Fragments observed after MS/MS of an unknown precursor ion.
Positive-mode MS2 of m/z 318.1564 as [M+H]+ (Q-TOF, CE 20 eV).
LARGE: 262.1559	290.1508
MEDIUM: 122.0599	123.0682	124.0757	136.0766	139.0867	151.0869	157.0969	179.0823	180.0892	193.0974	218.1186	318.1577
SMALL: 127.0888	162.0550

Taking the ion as [M+H]+, the neutral mass is 318.1564 - 1.0073 = 317.1491 Da.
The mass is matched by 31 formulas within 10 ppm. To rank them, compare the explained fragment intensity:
C15H19N5O3 +1.1 ppm, 99%
C10H20ClN9O +3.8 ppm, 99%
C9H20N9O2P +4.3 ppm, 99%
C13H18F3N5O +8.8 ppm, 99%
Parsimony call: C15H19N5O3 (+1.1 ppm, RDBE 9) beats C10H20ClN9O, which covers the fragments equally but needs more heteroatom kinds.
Assign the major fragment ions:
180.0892 C7H10N5O+, loss of C8H10O2
162.0550 C9H8NO2+, loss of C6H12N4O
136.0766 C8H10NO+, loss of C7H10N4O2
124.0757 C7H10NO+, loss of C8H10N4O2
123.0682 C5H7N4+, loss of C10H13NO3
122.0599 C7H8NO+, loss of C8H12N4O2
These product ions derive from c1(C2CCOCC2)nnnn1CC(=O)Nc1ccc(OC)cc1, molecular formula C15H19N5O3.
